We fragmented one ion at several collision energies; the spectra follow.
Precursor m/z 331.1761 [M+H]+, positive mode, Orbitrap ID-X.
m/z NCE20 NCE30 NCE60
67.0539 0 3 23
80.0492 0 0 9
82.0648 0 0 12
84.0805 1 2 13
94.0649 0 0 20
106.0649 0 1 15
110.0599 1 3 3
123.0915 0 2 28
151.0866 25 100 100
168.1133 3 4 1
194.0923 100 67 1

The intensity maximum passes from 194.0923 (C9H12N3O2+) at low energy to 151.0866 (C8H11N2O+) at high energy.
Q: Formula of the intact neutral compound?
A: C17H22N4O3
Q: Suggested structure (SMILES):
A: COc1ccc(C)cc1NC(=O)N1CCC(c2cc(N)on2)CC1
Q: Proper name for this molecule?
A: 4-(5-AMINO-1,2-OXAZOL-3-YL)-N-(2-METHOXY-5-METHYLPHENYL)PIPERIDINE-1-CARBOXAMIDE
